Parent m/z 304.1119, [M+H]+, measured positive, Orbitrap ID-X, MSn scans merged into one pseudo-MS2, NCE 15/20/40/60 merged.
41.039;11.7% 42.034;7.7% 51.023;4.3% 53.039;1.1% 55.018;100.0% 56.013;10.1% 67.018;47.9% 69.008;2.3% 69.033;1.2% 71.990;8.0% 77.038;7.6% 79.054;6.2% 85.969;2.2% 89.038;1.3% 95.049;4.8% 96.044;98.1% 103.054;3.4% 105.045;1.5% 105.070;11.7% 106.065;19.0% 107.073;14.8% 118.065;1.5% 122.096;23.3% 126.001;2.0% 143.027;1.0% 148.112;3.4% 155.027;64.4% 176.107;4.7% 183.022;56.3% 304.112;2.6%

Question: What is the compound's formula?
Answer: C15H17N3O2S
Question: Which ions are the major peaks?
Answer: 183.022 C7H7N2O2S+, 155.027 C6H7N2OS+, 122.096 C8H12N+
Question: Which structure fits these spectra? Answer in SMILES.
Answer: Cc1ccc(C)c(NC(=O)CSc2nc(=O)cc(C)[nH]2)c1
